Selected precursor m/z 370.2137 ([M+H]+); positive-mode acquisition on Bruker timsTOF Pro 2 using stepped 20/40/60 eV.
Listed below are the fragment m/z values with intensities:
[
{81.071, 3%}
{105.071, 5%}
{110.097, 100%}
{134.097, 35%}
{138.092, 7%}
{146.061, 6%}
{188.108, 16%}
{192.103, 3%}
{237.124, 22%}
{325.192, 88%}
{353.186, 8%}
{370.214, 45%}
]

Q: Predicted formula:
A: C21H27N3O3
Q: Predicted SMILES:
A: Cc1cccc(N2CC(C(=O)N3CC4CCCC4C3C(N)=O)CC2=O)c1C
